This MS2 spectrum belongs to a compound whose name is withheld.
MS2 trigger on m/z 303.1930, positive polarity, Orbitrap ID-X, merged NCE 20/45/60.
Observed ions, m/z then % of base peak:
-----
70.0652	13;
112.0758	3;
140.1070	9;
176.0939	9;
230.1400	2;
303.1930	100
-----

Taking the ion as [M+H]+, the neutral mass is 303.1930 - 1.0073 = 302.1857 Da.
Q: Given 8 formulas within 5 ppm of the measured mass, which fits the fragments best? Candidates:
C15H22N6O +0.7 ppm, 100%
C15H30N2S2 +2.3 ppm, 36%
C12H23FN6O2 -3.1 ppm, 94%
C13H27N4O2P -4.8 ppm, 94%
Formula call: C15H22N6O | +0.7 ppm | RDBE 8
With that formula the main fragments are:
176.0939 C8H10N5+, loss of C7H13NO
140.1070 C8H14NO+, loss of C7H9N5
112.0758 C6H10NO+, loss of C9H13N5
70.0652 C4H8N+, loss of C11H15N5O
Candidate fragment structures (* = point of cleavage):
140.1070 *CCC(CC*)N(C)C(C)=O
The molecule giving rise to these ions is c1(C)c(C)nc2ncnn2c1N1CCC(N(C)C(C)=O)CC1 (C15H22N6O).
